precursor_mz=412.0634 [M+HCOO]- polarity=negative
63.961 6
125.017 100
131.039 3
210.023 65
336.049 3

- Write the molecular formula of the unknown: C17H18ClNO4S
- Translate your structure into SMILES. c1(Cl)ccccc1CC(=O)NCc1ccc(S(=O)(=O)CCO)cc1
- MS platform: Bruker timsTOF Pro 2
- CE: 40 eV
- Collision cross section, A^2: 187.1
